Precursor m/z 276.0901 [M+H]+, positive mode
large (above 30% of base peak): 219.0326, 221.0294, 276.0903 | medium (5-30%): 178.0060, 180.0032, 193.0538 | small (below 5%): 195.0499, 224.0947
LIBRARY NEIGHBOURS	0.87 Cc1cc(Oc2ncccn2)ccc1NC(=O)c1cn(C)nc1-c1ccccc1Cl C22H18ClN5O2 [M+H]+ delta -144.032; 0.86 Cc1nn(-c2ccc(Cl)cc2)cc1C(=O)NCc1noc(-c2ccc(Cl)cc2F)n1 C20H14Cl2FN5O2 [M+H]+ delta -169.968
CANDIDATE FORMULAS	C7H13F4N5S (+0.2 ppm), C14H14ClN3O (+1.0 ppm), C13H14N3O2P (+1.7 ppm), C6H12F3N5O4 (-4.8 ppm); 33 CHNOPSFCl formulas within 10 ppm
FORMULA	C14H14ClN3O
SMILES	Cc1nn(-c2ccc(Cl)cc2)cc1C(=O)NC1CC1
INSTRUMENT	Bruker timsTOF Pro 2
COLLISION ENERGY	20 eV
CCS	168.7
